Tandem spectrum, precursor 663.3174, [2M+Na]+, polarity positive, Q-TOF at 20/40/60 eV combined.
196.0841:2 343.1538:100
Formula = C19H20N4O
Smiles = Cn1cc(-c2ccccc2)c(NC(=O)NCCc2ccccc2)n1
